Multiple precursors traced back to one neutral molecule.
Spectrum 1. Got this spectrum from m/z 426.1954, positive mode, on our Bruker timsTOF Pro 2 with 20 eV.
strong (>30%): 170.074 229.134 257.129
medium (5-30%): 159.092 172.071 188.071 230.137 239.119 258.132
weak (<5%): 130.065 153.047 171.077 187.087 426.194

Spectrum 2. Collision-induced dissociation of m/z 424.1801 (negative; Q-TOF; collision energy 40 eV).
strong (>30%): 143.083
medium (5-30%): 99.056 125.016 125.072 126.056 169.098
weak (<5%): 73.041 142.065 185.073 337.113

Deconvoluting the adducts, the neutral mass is 425.1881 from 426.1954 as [M+H]+, 425.1874 from 424.1801 as [M-H]-.
Question: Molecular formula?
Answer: C24H28ClN3O2
Question: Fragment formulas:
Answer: from the [M-H]- precursor, 169.098 C8H13N2O2-; 143.083 C6H11N2O2-; 126.056 C6H8NO2-; 125.072 C6H9N2O-; 125.016 C7H6Cl-
Question: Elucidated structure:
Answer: CC(Cc1cccc(Cl)c1)NC(=O)C(Cc1c[nH]c2ccccc12)NC(=O)C(C)C
Question: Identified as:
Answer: N-[1-(3-chlorophenyl)propan-2-yl]-3-(1H-indol-3-yl)-2-(2-methylpropanamido)propanamide
